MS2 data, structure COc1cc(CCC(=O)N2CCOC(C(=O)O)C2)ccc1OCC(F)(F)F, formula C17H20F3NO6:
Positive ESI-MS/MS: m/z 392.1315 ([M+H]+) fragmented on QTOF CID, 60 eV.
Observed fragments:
M/Z	RelativeIntensity %	Ion
77.039	2	C6H5+
79.055	2	C6H7+
80.063	2	C6H8+
86.061	18	C4H8NO+
90.047	3	C7H6+
106.042	3	C7H6O+
107.050	37
118.042	3	C8H6O+
132.066	3	C5H10NO3+
135.045	16
137.060	5	C8H9O2+
219.064	100	C10H10F3O2+
Ion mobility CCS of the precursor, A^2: 187.7
